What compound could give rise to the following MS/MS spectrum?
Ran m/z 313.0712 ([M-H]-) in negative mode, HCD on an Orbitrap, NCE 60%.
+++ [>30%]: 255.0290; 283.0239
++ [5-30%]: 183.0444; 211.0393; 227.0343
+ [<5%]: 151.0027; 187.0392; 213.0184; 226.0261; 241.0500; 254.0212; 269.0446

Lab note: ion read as [M-H]-, so M = 313.0712 + 1.0073 = 314.0785 Da.
Q: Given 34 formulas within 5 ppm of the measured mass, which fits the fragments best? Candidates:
C15H16F2O3S -1.1 ppm, 95%
C9H15F5O6 -1.3 ppm, 96%
C17H14O6 -1.8 ppm, 99%
C8H16FN4O6P -2.1 ppm, 99%
Tie-break: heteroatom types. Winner C17H14O6 (-1.8 ppm, RDBE 11); runner-up C8H16FN4O6P needs more element kinds.
Subformula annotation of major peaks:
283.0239 C15H7O6-, loss of C2H6
255.0290 C14H7O5-, loss of C3H6O
Likely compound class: Phenylpropanoids and polyketides / Flavonoids
From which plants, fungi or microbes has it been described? Tanacetum microphyllum, Agnorhiza bolanderi, Zingiber zerumbet and others
The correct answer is Ermanin, C17H14O6, SMILES COc1ccc(-c2oc3cc(O)cc(O)c3c(=O)c2OC)cc1.
